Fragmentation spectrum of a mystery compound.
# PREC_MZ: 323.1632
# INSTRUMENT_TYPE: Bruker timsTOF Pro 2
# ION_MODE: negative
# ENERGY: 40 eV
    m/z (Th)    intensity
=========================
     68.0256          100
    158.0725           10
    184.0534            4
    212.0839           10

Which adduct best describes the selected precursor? [M-H]-
Determine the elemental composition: C17H20N6O
Identify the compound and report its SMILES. CC(C)n1nc(-c2ccccc2)cc1NC(=O)CCn1cncn1
